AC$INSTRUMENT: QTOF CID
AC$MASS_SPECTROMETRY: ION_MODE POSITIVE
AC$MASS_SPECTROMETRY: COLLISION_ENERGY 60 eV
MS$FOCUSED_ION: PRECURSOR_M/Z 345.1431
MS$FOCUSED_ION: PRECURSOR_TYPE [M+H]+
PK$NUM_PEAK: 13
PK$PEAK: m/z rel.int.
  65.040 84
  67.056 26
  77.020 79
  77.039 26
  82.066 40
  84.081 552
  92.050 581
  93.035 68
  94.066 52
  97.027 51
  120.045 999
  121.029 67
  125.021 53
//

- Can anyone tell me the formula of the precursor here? C16H20F3N2O3+
- Formula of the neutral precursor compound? C16H19F3N2O3
- In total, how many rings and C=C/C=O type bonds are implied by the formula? 7
- What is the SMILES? O=C(CCC(F)(F)F)Nc1ccc(C(=O)OC2CCNCC2)cc1
